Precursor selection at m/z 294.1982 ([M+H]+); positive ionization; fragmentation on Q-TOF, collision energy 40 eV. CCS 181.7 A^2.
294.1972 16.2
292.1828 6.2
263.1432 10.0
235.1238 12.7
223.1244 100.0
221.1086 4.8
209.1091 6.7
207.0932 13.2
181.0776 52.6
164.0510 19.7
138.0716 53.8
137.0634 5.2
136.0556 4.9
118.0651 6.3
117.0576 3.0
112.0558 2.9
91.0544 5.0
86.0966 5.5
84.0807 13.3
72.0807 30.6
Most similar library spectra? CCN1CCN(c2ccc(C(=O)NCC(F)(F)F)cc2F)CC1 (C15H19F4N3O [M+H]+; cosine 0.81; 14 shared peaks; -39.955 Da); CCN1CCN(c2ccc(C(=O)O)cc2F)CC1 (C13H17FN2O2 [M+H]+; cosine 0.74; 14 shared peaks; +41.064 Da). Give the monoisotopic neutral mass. 293.1903. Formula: C16H24FN3O. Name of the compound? 4-(4-ethylpiperazin-1-yl)-3-fluoro-N-(propan-2-yl)benzamide. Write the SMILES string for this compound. CCN1CCN(c2ccc(C(=O)NC(C)C)cc2F)CC1.
